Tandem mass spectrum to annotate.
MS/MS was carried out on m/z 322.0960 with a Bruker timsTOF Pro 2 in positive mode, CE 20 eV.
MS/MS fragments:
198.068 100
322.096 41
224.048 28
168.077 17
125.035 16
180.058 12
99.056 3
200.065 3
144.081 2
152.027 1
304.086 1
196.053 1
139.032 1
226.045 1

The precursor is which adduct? [M+H]+. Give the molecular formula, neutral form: C15H16ClN3O3. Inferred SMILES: C1C(c2ccccc2Cl)OCCN1C(=O)Nc1cc(C)on1.
